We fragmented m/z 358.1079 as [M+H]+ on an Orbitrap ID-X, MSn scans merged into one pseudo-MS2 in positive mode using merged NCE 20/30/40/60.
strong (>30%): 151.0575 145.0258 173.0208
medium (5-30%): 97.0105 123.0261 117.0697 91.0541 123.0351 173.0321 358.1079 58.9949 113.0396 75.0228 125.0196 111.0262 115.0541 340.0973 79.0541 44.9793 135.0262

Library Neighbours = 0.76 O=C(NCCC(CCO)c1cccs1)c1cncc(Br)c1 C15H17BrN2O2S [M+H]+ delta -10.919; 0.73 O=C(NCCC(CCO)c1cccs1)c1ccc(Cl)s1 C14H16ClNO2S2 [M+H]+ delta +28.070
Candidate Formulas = C17H18F3NO2S (-1.2 ppm), C10H18F3N7S2 (-3.1 ppm), C13H21ClFNO7 (+4.4 ppm); 48 CHNOPSFCl formulas within 5 ppm
Formula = C17H18F3NO2S
Groups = amide, alcohol, benzene ring, thiophene, trifluoromethyl
Smiles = O=C(NCCC(CCO)c1ccsc1)c1cccc(C(F)(F)F)c1
